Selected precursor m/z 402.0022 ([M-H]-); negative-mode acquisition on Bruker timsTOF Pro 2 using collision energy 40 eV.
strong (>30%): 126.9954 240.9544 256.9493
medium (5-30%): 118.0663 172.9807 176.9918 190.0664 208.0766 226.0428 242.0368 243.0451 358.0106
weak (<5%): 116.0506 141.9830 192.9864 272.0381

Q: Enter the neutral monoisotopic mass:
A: 403.0093
Q: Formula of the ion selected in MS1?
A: C16H11ClF2NO5S-
Q: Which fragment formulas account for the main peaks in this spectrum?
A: 358.0106 C15H11ClF2NO3S-; 240.9544 C7H4ClF2O3S-; 126.9954 C6H4ClO-
Q: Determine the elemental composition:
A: C16H12ClF2NO5S
Q: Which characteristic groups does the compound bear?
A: carboxylic acid; aniline nitrogen; sulfonamide; benzene ring; aryl chloride
Q: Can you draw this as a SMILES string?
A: O=C(O)c1cccc2c1N(S(=O)(=O)c1ccc(OC(F)F)c(Cl)c1)CC2
Q: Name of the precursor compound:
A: 1-[3-chloro-4-(difluoromethoxy)benzenesulfonyl]-2,3-dihydro-1H-indole-7-carboxylic acid
